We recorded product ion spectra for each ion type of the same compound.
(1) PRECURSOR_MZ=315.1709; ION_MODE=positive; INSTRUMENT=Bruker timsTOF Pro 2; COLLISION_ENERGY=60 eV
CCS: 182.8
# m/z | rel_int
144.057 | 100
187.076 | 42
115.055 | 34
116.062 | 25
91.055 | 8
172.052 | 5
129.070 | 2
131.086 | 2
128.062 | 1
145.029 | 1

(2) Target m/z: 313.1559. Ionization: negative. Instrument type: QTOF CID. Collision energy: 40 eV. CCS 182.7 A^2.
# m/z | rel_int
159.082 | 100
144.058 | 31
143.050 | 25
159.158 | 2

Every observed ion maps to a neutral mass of 314.1636 from 315.1709 as [M+H]+, 314.1632 from 313.1559 as [M-H]-.
1. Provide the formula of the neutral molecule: C18H22N2O3
2. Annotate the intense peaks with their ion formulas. from the [M-H]- precursor, 159.082 C11H11O-, 144.058 C10H8O-, 143.050 C10H7O-
3. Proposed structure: CC(C)c1ccc2occ(C(=O)NC3CCC(=O)N(C)C3)c2c1
